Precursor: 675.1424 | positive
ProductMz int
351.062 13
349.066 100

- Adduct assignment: [2M+Na]+
- Write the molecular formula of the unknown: C14H18N2O3S2
- Unsaturation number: 7
- Instrument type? Bruker timsTOF Pro 2
- CE: 40 eV
- Collision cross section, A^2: 248.0
